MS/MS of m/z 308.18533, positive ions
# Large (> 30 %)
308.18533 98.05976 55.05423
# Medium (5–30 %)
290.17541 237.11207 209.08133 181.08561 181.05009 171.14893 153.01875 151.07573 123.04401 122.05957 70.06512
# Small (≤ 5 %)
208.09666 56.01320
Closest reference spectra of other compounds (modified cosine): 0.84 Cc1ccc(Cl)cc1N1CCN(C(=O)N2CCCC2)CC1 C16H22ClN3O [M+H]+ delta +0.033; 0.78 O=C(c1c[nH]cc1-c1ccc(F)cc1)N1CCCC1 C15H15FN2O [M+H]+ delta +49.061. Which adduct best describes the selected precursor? [M+H]+. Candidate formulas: C15H27F2NOS (-0.3 ppm), C17H25NO4 (-1.0 ppm), C12H26ClN5O2 (+1.8 ppm), C10H22FN7O3 (+4.0 ppm); 9 CHNOPSFCl formulas within 5 ppm. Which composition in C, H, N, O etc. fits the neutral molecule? C17H25NO4. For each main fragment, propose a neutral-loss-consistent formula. 237.11207 C13H17O4+; 98.05976 C5H8NO+; 55.05423 C4H7+. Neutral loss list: C4H9N (pyrrolidine) to 237.11207. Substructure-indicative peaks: 70.06512 = pyrrolinium (proline/pyrrolidine immonium). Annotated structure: CCOc1c(OCC)cc(C(=O)N2CCCC2)cc1OCC. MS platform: Orbitrap ID-X. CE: NCE 20/30/60 merged.
